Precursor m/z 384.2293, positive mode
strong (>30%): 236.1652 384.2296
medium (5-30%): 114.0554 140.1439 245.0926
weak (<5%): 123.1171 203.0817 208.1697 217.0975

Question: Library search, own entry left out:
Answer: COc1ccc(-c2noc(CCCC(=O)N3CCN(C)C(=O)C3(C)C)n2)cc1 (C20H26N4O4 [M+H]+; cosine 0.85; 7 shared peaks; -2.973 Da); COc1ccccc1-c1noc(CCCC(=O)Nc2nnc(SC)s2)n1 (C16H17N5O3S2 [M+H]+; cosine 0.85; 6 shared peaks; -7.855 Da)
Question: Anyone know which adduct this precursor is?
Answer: [M+H]+
Question: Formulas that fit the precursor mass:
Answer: C21H34ClNO3 (-1.8 ppm), C22H29N3O3 (+3.0 ppm), C19H33ClF3NO (+4.6 ppm); 46 CHNOPSFCl formulas within 10 ppm
Question: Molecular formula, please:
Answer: C22H29N3O3
Question: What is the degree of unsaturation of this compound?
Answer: 10
Question: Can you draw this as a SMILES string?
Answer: COc1ccc(-c2noc(CCCC(=O)N3CCCC4CCCCC43)n2)cc1
Question: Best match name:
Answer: 1-(decahydroquinolin-1-yl)-4-[3-(4-methoxyphenyl)-1,2,4-oxadiazol-5-yl]butan-1-one
Question: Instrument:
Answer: Bruker timsTOF Pro 2
Question: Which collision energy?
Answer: 20 eV
Question: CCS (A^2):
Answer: 197.5
